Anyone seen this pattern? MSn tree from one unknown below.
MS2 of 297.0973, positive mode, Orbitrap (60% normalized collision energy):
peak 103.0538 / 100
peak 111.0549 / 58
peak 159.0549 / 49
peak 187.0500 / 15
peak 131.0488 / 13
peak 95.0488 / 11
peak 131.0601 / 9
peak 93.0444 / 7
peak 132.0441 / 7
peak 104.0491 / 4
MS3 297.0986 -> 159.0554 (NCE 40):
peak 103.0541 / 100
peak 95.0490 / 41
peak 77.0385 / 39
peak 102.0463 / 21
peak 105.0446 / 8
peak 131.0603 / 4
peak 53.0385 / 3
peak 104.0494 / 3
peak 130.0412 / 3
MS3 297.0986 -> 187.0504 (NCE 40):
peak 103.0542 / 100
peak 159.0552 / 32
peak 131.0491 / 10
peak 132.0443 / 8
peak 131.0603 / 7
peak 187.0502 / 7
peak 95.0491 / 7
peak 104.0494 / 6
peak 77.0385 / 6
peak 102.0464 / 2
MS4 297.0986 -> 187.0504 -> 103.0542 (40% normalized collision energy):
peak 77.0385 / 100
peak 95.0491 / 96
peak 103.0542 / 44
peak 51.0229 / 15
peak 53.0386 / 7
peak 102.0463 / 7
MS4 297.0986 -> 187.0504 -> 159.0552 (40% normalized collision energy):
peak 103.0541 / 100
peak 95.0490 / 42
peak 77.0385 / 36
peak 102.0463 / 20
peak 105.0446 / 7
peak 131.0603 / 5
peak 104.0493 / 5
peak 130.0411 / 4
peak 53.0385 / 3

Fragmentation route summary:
C15H13N4O3+ -(C6H6N2O2)-> C9H7N2O+
C15H13N4O3+ -(C5H6N2O)-> C10H7N2O2+ -(CO)-> C9H7N2O+
Adduct: [M+H]+
Formula: C15H12N4O3
Smiles: O=C(Cc1n[nH]c(=O)c2ccccc12)Nc1ccc[nH]c1=O
